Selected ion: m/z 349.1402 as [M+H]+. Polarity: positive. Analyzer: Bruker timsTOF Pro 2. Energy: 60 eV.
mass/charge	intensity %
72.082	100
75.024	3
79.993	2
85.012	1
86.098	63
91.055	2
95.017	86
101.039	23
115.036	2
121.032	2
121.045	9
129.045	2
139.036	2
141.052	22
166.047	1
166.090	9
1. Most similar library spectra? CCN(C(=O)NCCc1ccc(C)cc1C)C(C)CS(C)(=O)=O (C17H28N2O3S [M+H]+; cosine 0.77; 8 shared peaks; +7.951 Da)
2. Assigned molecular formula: C15H22F2N2O3S
3. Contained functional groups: sulfone, urea, benzene ring, aryl fluoride
4. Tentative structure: CCN(C(=O)NCCc1cccc(F)c1F)C(C)CS(C)(=O)=O
5. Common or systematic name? 1-[2-(2,3-difluorophenyl)ethyl]-3-ethyl-3-(1-methanesulfonylpropan-2-yl)urea
